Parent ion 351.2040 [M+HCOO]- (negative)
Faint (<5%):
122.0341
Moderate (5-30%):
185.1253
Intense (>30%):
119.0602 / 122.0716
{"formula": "C16H26N4O2", "fragments": "122.0716 C6H8N3-; 119.0602 C7H7N2-", "smiles": "COCC1CCC(NC(=O)NC2CCc3cn[nH]c3C2)CC1", "instrument": "Bruker timsTOF Pro 2", "collision_energy": "40 eV", "ccs": "262.4"}
